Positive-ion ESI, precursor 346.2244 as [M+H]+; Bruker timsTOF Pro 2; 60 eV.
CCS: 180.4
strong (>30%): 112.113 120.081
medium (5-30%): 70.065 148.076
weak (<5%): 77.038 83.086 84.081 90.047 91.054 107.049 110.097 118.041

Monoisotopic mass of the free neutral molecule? 345.2165. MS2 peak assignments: 148.076 C9H10NO+; 120.081 C8H10N+; 112.113 C7H14N+; 83.086 C6H11+; 70.065 C4H8N+. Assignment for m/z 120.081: C8H10N+. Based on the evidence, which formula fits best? C18H27N5O2. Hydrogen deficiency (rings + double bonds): 8. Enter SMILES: CC1(C)CCN(CC(=O)N2CCN(c3ncccc3C(N)=O)CC2)C1.
